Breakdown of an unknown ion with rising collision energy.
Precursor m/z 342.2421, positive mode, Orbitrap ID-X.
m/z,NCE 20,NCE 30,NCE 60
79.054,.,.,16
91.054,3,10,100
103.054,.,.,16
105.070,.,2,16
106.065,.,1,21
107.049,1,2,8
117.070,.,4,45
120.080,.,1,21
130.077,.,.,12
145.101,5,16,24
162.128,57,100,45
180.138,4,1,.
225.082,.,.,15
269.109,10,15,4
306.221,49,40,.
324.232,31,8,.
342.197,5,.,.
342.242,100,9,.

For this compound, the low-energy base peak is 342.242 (C22H32NO2+) and the high-energy base peak is 91.054 (C7H7+).
State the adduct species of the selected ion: [M+H]+. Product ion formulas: 324.232 C22H30NO+; 306.221 C22H28N+; 162.128 C11H16N+; 145.101 C11H13+; 130.077 C10H10+; 120.080 C8H10N+; 117.070 C9H9+; 106.065 C7H8N+. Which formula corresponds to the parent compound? C22H31NO2. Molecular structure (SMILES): CCCC(NC(CCC)C(O)c1ccccc1)C(O)c1ccccc1.
